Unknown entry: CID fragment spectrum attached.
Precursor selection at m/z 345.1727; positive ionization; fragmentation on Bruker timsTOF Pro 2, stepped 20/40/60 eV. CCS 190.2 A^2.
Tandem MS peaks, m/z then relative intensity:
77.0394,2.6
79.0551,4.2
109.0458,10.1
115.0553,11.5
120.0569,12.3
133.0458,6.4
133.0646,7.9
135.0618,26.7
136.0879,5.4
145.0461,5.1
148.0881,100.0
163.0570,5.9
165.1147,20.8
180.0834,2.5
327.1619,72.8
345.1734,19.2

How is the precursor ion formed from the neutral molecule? [M+H]+
What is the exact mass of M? 344.1649
Ion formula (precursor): C18H22FN4O2+
Main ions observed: 327.1619 C18H20FN4O+, 163.0570 C10H8FO+, 145.0461 C10H6F+, 135.0618 C9H8F+, 133.0458 C9H6F+, 109.0458 C7H6F+
m/z 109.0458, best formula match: C7H6F+
Which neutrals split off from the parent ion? H2O (water) to 327.1619
Diagnostic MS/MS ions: 109.0458 = fluorobenzyl
Molecular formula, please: C18H21FN4O2
Identify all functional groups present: amide; alcohol; benzene ring; aryl fluoride
Any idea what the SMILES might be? O=C(CC=Cc1ccc(F)cc1)NCC1CC(c2nnc[nH]2)CC1O
